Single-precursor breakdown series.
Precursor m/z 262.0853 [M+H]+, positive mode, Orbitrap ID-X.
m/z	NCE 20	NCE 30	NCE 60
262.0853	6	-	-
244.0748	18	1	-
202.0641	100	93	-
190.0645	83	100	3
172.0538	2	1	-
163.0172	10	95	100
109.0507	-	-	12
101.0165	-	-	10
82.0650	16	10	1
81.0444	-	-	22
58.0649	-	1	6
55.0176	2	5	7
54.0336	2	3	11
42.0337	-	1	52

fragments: 244.0748 C9H14N3O3S+; 202.0641 C7H12N3O2S+; 190.0645 C6H12N3O2S+; 82.0650 C5H8N+; 81.0444 C4H5N2+; 54.0336 C3H4N+; 42.0337 C2H4N+
formula: C9H15N3O4S
smiles: CCN(CCC(=O)O)S(=O)(=O)c1cn(C)cn1
